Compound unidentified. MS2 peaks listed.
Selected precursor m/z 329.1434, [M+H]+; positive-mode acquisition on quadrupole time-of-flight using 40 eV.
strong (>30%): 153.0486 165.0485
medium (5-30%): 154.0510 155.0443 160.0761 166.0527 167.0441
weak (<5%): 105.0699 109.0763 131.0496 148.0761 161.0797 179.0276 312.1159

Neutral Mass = 328.1358
Formula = C17H20N4OS
Rdbe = 10
Smiles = Cc1cn2c(CNCCc3cccc(C(N)=O)c3)c(C)nc2s1
Name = 3-{2-[({2,6-dimethylimidazo[2,1-b][1,3]thiazol-5-yl}methyl)amino]ethyl}benzamide
